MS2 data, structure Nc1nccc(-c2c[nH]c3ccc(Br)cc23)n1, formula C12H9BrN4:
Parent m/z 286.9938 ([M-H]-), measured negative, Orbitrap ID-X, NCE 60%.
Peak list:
intense [above 30% of base peak]	78.9182 [Br-]; 92.0247 [C4H2N3-]; 193.9601 [C8H5BrN-]
moderate [5-30%]	41.0140; 50.0031; 218.9553; 244.9708
faint [below 5%]	65.0139; 286.9931 [C12H8BrN4-]
